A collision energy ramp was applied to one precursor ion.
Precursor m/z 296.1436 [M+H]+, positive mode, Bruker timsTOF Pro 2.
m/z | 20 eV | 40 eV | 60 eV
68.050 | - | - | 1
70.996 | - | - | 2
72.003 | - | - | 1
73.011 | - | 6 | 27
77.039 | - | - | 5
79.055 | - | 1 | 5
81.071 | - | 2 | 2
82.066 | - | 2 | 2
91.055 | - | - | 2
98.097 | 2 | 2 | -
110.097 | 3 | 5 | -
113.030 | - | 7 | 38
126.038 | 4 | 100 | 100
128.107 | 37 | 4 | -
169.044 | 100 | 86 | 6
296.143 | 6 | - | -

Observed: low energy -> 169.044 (C7H9N2OS+) base peak; high energy -> 126.038 (C6H8NS+) base peak.
Fragments: 169.044 C7H9N2OS+, 128.107 C7H14NO+, 126.038 C6H8NS+, 113.030 C5H7NS+
Formula: C14H21N3O2S
Smiles: Cc1csc(CCNC(=O)N2CCC3(CCO3)CC2)n1
